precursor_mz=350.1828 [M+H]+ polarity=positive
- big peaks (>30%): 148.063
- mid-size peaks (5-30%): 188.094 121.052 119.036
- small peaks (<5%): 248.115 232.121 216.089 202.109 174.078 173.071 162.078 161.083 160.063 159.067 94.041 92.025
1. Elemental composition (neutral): C16H23N5O4
2. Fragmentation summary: 248.115 C11H14N5O2+, 188.094 C9H10N5+, 148.063 C6H6N5+, 121.052 C5H5N4+, 119.036 C5H3N4+
3. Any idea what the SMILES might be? COC(=O)C1(C)CN(c2ncnc3c2ncn3CC(C)(CO)CO)C1
4. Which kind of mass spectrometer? Bruker timsTOF Pro 2
5. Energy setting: 60 eV
6. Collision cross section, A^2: 186.9
